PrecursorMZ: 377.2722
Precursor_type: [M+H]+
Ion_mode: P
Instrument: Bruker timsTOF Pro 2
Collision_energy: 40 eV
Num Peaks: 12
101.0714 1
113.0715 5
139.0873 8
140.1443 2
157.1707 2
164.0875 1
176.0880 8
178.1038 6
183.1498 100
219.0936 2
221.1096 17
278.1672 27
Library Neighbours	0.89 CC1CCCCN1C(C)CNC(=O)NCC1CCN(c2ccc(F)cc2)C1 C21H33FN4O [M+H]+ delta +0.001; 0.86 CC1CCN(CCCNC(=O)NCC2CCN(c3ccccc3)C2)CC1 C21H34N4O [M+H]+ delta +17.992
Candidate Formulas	C21H33FN4O (+2.9 ppm), C17H36N4O5 (-9.7 ppm), C13H32F4N8 (-9.8 ppm); 21 CHNOPSFCl formulas within 10 ppm
Formula	C21H33FN4O
Fragments	278.1672 C15H21FN3O+, 221.1096 C12H14FN2O+, 183.1498 C10H19N2O+
Smiles	CC1CCCCN1CCCNC(=O)NCC1CCN(c2ccc(F)cc2)C1
